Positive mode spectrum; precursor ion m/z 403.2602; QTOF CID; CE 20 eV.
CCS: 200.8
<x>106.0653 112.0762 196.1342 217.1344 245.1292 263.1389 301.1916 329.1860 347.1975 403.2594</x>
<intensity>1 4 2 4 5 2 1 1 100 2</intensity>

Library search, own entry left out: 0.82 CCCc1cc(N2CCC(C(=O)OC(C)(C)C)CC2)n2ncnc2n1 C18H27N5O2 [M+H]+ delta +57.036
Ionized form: [M+H]+
Calculate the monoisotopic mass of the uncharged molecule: 402.2519
Neutral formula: C23H34N2O4
Exercise: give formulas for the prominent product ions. 347.1975 C19H27N2O4+; 245.1292 C14H17N2O2+; 217.1344 C13H17N2O+; 112.0762 C6H10NO+
DBE: 8
SMILES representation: CC(C)(C)OC(=O)C(NC(=O)C1CCN(C(=O)C(C)(C)C)CC1)c1ccccc1
Common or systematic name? tert-butyl (2S)-2-{[1-(2,2-dimethylpropanoyl)piperidin-4-yl]formamido}-2-phenylacetate
